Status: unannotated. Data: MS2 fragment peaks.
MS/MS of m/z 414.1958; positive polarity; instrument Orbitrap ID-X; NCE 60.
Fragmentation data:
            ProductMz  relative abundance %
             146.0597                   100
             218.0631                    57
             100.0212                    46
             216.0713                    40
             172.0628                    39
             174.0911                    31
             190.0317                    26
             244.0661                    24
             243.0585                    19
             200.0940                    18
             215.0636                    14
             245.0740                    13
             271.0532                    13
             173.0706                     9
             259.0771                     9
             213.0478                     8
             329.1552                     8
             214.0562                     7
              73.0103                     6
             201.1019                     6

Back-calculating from [M+H]+, 414.1958 - 1.0073 yields a neutral mass of 413.1885 Da.
A 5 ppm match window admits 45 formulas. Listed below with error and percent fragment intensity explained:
C21H27N5O2S -0.1 ppm, 100%
C16H28ClN9S +2.0 ppm, 98%
C18H28FN5O3S -2.8 ppm, 92%
C19H32N3O3PS -4.1 ppm, 92%
Chosen: C21H27N5O2S. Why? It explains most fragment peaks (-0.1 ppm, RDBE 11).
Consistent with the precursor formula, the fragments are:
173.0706 C10H9N2O+, loss of C11H19N3OS
100.0212 C4H6NS+, loss of C17H22N4O2
Fragment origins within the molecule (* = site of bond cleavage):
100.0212 *c1nc(C)c(*)s1
Pretty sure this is CCOc1ccc(-n2nnc(-c3nc(C)c(C(=O)NCCC(C)C)s3)c2C)cc1 - formula checks out as C21H27N5O2S.
